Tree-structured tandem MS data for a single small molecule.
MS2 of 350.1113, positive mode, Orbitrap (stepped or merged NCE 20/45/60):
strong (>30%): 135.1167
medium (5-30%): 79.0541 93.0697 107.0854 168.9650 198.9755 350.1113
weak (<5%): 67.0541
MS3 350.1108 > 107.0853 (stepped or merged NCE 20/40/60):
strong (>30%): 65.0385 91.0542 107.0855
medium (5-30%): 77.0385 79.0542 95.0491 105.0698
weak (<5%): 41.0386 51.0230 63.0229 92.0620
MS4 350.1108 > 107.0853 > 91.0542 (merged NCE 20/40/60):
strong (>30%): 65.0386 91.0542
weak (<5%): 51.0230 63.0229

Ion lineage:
C18H25BrNO+ -(C10H14BrNO)-> C8H11+ -(CH4)-> C7H7+
Adduct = [M+H]+
Formula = C18H24BrNO
Name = ABMA
Smiles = COc1ccc(Br)cc1CNC12CC3CC(CC(C3)C1)C2
